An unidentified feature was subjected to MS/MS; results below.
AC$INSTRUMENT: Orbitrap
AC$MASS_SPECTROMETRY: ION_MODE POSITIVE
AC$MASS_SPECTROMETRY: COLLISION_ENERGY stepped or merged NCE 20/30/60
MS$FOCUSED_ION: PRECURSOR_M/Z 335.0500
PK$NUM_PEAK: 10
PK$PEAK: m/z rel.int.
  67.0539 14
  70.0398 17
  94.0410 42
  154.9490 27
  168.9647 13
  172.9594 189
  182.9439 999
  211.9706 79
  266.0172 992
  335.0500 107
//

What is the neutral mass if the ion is [M+H]+? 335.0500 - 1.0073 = 334.0427 Da.
The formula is C14H15BrN4O (-0.6 ppm, RDBE 9).
Observed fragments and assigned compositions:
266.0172 C12H13BrNO+, loss of C2H3N3
211.9706 C8H7BrNO+, loss of C6H9N3
182.9439 C7H4BrO+, loss of C7H12N4
Candidate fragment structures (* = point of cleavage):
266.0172 *C1CCN(C(=O)c2cccc(Br)c2)CC1
182.9439 *C(=O)c1cccc(Br)c1
Structure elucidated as O=C(c1cccc(Br)c1)N1CCC(n2ccnn2)CC1; its formula is C14H15BrN4O.
